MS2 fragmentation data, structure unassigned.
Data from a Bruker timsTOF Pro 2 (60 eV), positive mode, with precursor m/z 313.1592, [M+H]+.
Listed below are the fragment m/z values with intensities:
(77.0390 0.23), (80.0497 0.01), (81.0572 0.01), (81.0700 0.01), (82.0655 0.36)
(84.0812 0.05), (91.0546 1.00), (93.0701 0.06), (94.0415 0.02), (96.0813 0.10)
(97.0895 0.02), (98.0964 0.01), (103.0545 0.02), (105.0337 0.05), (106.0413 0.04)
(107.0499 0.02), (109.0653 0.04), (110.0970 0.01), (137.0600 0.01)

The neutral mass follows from [M+H]+ as 313.1592 - 1.0073 = 312.1519 Da.
35 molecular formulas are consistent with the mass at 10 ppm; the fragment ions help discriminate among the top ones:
C15H22ClFN4 +0.7 ppm, 100%
C13H18F2N6O +2.9 ppm, 100%
C15H24N2O3S +3.7 ppm, 100%
C12H20N6O4 -8.6 ppm, 100%
Product-ion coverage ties C15H24N2O3S with C12H20N6O4; formula assigned as C15H24N2O3S (+3.7 ppm, RDBE 5).
Annotated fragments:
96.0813 C6H10N+, loss of C9H15NO3S
93.0701 C7H9+, loss of C8H16N2O3S
91.0546 C7H7+, loss of C8H18N2O3S
82.0655 C5H8N+, loss of C10H17NO3S
77.0390 C6H5+, loss of C9H20N2O3S; phenyl
In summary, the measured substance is CNCC1CCCN(S(=O)(=O)c2cc(C)ccc2OC)C1, of composition C15H24N2O3S.
